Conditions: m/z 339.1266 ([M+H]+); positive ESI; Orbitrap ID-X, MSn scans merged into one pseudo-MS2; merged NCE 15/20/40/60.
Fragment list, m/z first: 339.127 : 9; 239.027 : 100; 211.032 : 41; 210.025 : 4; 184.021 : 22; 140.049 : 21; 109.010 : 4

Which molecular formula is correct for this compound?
C18H18N4OS
Suggested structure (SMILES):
CN1CCN(C(=O)c2cccnc2-c2nc3ccccc3s2)CC1
